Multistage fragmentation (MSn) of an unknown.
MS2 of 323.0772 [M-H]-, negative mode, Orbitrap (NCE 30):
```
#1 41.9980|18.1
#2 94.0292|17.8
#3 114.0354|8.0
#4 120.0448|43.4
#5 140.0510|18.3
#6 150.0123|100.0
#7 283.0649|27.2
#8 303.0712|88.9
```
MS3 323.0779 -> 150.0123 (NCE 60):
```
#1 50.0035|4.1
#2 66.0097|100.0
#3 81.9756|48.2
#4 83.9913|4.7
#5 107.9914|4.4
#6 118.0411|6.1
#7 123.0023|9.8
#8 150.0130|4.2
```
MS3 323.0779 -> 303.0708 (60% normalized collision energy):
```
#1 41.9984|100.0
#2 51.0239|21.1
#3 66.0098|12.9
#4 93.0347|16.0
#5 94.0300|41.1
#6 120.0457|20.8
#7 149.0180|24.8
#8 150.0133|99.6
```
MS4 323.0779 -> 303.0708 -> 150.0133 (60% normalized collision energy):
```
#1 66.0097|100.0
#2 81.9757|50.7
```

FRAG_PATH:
C14H13F2N4OS- -(C8H9F2NO)-> C6H4N3S-
C14H13F2N4OS- -(FH)-> C14H12FN4OS- -(C8H8FNO)-> C6H4N3S-
Formula: C14H14F2N4OS. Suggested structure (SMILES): O=C(NC1CN(c2ncnc3ccsc23)C1)C1CC(F)(F)C1.
